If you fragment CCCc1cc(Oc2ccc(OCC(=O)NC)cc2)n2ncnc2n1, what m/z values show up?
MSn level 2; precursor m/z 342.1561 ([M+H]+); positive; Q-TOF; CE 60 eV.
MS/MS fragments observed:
mid-size peaks (5-30%): [77.040 [C6H5+] 79.055 [C6H7+] 120.057 134.060 [C8H8NO+] 134.072 135.080 179.093 [C8H11N4O+]]
big peaks (>30%): [82.053 95.061 107.049 [C7H7O+] 137.083 [C6H9N4+] 162.091]
CCS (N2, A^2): 189.3
